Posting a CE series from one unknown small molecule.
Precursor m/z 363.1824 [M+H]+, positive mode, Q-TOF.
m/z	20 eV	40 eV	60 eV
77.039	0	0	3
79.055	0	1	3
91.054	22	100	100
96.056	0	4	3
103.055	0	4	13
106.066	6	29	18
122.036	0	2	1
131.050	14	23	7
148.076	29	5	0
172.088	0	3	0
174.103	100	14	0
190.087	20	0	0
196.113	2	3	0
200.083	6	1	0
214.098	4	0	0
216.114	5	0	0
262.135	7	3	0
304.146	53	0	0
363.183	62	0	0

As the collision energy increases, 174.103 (C10H12N3+) gives way to 91.054 (C7H7+) as the dominant ion.
1. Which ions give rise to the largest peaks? 304.146 C19H18N3O+, 190.087 C11H12NO2+, 174.103 C10H12N3+, 148.076 C9H10NO+, 131.050 C9H7O+, 106.066 C7H8N+, 103.055 C8H7+, 91.054 C7H7+
2. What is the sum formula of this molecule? C21H22N4O2
3. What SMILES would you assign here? CC(=O)NC(CC(=O)Nc1ccnn1Cc1ccccc1)c1ccccc1
